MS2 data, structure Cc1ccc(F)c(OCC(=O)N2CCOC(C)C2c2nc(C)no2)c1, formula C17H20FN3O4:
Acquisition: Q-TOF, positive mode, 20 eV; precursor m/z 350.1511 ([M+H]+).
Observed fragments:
100.0765 8 C5H10NO+
112.0765 2 C6H10NO+
139.0562 10 C8H8FO+
141.0795 21
196.1089 14
223.0885 2
266.1189 100 C14H17FNO3+
350.1518 27 C17H21FN3O4+
CCS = 178.2
